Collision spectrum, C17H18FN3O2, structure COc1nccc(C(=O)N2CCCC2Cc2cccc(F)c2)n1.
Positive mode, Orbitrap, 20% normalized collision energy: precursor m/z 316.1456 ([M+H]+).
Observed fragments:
67.054 = 0.023; 109.045 = 0.119; 135.060 = 0.028; 154.061 = 0.312; 163.092 = 0.519; 166.061 = 0.506; 206.093 = 0.025; 298.135 = 0.060; 316.145 = 1.000
